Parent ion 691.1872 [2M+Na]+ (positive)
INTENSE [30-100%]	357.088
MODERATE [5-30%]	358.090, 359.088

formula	C16H18N2O4S
fragments	357.088 C16H18N2NaO4S+
instrument	Bruker timsTOF Pro 2
collision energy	40 eV
ccs	244.1
